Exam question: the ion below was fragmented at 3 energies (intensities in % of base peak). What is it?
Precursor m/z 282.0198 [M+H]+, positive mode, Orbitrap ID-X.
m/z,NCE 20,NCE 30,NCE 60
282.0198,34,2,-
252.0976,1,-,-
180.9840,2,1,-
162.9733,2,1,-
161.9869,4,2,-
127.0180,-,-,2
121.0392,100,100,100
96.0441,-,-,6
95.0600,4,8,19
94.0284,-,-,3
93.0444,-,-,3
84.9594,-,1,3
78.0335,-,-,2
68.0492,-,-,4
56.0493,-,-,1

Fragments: 121.0392 C6H5N2O+; 95.0600 C5H7N2+
Formula: C12H9Cl2N3O
Smiles: O=C(Nc1cccnc1)Nc1cc(Cl)ccc1Cl
